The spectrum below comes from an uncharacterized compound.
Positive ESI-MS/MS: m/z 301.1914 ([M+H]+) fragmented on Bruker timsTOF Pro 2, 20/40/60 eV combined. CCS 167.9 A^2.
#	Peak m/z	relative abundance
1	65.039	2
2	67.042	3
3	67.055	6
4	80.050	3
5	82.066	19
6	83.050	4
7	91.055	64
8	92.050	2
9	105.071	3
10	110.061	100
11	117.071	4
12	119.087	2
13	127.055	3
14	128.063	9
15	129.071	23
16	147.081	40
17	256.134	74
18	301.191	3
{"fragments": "256.134 C16H18NO2+, 147.081 C10H11O+, 129.071 C10H9+, 110.061 C6H8NO+, 91.055 C7H7+", "diagnostic_ions": "91.055 = benzyl/tropylium", "formula": "C18H24N2O2", "rdbe": "8", "smiles": "CN(C)C(CNC(=O)CCCc1ccccc1)c1ccco1"}
